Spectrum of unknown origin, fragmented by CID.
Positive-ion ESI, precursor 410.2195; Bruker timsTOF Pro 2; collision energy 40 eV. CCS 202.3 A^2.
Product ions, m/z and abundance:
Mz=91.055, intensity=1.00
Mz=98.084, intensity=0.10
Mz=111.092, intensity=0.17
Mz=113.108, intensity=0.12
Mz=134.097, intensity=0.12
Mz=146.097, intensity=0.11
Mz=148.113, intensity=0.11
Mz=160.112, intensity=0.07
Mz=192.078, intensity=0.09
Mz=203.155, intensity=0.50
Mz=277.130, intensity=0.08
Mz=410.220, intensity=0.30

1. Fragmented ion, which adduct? [M+H]+
2. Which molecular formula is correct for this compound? C22H27N5O3
3. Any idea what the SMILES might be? NC(=O)c1cc(NC(=O)CN2CCCN(Cc3ccccc3)CC2)cc(C(N)=O)c1
